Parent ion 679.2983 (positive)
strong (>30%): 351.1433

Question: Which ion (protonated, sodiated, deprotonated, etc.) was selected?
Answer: [2M+Na]+
Question: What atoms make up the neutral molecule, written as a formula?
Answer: C17H20N4O3
Question: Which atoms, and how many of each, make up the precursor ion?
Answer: C34H40N8NaO6+
Question: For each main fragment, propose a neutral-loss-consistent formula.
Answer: 351.1433 C17H20N4NaO3+
Question: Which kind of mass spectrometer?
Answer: Bruker timsTOF Pro 2
Question: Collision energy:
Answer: 40 eV
Question: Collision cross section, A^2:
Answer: 248.7
